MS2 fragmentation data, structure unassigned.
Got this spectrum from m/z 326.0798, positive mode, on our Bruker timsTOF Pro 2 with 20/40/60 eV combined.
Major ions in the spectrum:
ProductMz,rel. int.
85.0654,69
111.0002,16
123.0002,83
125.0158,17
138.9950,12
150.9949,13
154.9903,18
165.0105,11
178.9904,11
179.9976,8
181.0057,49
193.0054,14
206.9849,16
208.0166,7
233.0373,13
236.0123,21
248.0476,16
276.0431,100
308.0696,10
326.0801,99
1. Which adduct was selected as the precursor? [M+H]+
2. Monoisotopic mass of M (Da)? 325.0717
3. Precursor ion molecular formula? C15H17ClNO5+
4. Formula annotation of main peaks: 276.0431 C14H11ClNO3+, 248.0476 C13H11ClNO2+, 236.0123 C11H7ClNO3+, 206.9849 C10H4ClO3+, 181.0057 C9H6ClO2+, 150.9949 C8H4ClO+, 125.0158 C7H6Cl+, 85.0654 C5H9O+
5. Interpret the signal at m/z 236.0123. C11H7ClNO3+
6. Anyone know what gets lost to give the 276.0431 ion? CH6O2
7. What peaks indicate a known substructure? 125.0158 = chlorobenzyl
8. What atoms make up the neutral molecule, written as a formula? C15H16ClNO5
9. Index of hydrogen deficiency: 8
10. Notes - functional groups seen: amide; alcohol; methoxy; benzene ring; aryl chloride
11. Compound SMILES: COCC(C)(O)CNC(=O)c1cc(=O)c2cc(Cl)ccc2o1
